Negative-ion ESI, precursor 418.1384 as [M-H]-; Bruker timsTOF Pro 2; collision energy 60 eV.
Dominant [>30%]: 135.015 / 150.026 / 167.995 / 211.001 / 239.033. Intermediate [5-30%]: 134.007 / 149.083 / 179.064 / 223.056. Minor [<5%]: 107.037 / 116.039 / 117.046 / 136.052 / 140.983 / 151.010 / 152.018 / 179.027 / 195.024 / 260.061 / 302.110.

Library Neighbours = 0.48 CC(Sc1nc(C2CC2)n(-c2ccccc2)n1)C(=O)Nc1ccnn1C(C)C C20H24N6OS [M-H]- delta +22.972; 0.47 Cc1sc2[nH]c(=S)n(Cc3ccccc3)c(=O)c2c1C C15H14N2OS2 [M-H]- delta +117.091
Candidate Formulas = C19H25N5O2S2 (+1.7 ppm), C23H27ClFNOS (-7.0 ppm), C22H27ClNO3P (+9.5 ppm); 161 CHNOPSFCl formulas within 10 ppm
Formula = C19H25N5O2S2
Precursor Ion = C19H24N5O2S2-
Rdbe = 10
Groups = amide; thioether; thiophene; pyrazole; pyrimidine
Smiles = CCn1c(SC(C)C(=O)Nc2ccnn2C(C)C)nc2sc(C)c(C)c2c1=O
